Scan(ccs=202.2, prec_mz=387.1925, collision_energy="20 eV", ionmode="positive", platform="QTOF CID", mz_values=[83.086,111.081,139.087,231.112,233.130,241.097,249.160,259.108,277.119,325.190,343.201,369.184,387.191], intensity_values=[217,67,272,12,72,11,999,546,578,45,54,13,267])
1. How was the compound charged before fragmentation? [M+H]+
2. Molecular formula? C21H26N2O5
3. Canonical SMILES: COc1ccc(NC(=O)C2(C(=O)O)CC=CC2)cc1NC(=O)C1CCCCC1
4. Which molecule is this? 1-[(3-cyclohexaneamido-4-methoxyphenyl)carbamoyl]cyclopent-3-ene-1-carboxylic acid
